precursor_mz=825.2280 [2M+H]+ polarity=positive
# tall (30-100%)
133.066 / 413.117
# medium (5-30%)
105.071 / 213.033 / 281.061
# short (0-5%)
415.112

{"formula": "C21H20N2O5S", "fragments": "133.066 C9H9O+; 105.071 C8H9+", "groups": "amide, sulfonamide, benzene ring, furan", "smiles": "O=C(NC1CCOc2ccccc21)c1cccc(S(=O)(=O)NCc2ccco2)c1", "instrument": "Bruker timsTOF Pro 2", "collision_energy": "stepped 20/40/60 eV", "ccs": "260.1"}
